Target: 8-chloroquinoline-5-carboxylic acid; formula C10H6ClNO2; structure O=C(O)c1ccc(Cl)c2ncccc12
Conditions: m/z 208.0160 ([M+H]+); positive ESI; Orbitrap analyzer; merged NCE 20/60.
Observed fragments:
89.0384;4,
95.0490;3,
116.0493;5,
119.0490;3,
128.0493;24,
129.0571;4,
144.0443;5,
154.0286;4,
162.0105;5,
163.0183;2,
164.0261;20,
208.0159;100
